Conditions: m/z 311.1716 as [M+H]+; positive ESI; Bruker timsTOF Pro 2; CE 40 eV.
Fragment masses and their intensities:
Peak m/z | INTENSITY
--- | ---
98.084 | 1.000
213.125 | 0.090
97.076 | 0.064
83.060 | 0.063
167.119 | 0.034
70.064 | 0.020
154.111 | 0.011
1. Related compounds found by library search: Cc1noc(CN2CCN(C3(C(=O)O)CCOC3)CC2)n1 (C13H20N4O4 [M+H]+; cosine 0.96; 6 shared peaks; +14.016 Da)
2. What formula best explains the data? C14H22N4O4
3. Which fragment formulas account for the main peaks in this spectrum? 213.125 C10H17N2O3+, 167.119 C9H15N2O+, 98.084 C5H10N2+, 97.076 C5H9N2+, 83.060 C4H7N2+
4. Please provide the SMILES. C(c1noc(CC)n1)N1CCN(C2(C(=O)O)CCOC2)CC1
